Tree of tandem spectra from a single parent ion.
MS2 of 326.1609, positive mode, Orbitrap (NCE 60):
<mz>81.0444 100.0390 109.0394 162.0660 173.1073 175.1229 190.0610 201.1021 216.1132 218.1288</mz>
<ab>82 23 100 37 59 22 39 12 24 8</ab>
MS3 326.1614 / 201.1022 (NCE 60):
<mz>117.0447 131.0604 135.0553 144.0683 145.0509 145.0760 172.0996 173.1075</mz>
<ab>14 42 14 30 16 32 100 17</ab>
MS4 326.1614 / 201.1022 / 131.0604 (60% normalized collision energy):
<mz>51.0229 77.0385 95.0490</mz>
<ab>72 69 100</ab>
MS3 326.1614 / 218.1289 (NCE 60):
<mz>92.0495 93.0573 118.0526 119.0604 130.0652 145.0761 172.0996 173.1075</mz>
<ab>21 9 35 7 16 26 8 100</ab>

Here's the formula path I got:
C17H20N5O2+, minus C5H7N3O gives C12H13N2O+, minus C4H6O gives C8H7N2+
C17H20N5O2+, minus C5H4N2O gives C12H16N3O+
Q: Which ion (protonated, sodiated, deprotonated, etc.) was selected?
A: [M+H]+
Q: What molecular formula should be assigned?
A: C17H19N5O2
Q: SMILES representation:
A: NC(=O)c1ccc(N2CCCCC2)c(NC(=O)c2ccnnc2)c1
